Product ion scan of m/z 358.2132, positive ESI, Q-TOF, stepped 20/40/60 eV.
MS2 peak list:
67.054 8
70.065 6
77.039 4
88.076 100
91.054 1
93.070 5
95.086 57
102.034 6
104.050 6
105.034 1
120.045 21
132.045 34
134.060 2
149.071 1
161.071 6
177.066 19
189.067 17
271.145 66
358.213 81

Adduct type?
[M+H]+
Mass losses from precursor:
C4H9NO (morpholine) to 271.145
Molecular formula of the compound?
C20H27N3O3
Anyone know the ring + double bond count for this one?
9
Please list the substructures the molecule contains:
amide; tertiary amine; nitrile; benzene ring; morpholine
Compound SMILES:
N#Cc1ccccc1OCC(=O)NCC1(N2CCOCC2)CCCCC1
